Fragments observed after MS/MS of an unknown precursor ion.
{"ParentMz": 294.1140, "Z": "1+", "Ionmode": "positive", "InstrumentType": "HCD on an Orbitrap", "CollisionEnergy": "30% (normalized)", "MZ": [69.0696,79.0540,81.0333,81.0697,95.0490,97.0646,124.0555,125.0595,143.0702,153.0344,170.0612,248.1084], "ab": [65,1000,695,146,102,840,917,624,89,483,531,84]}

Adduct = [M+H]+
Precursor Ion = C15H17FNO4+
Formula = C15H16FNO4
Rdbe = 8
Smiles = O=C(O)C(NC(=O)C1CC2CCC1O2)c1ccccc1F
